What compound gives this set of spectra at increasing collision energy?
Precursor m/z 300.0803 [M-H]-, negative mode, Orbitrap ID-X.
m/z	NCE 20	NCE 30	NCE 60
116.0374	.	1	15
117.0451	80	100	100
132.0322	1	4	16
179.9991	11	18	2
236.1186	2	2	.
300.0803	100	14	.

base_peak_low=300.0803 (C15H14N3O2S-); base_peak_high=117.0451 (C7H5N2-)
FRAGMENTS	179.9991 C7H4N2O2S-; 117.0451 C7H5N2-; 116.0374 C7H4N2-
FORMULA	C15H15N3O2S
SMILES	CCc1cccc(NS(=O)(=O)c2c[nH]c3ncccc23)c1
